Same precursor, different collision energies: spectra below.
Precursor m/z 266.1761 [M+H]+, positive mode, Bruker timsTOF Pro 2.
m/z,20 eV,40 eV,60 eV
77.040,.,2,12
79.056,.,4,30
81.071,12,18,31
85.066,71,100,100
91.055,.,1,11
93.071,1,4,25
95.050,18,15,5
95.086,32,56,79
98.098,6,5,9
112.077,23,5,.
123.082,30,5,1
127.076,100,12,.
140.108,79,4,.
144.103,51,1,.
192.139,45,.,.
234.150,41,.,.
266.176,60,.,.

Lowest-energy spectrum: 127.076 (C7H11O2+) on top. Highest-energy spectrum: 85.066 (C5H9O+) on top.
formula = C15H23NO3
smiles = COC(=O)CC(NC(=O)CC1=CCCCC1)C1CC1
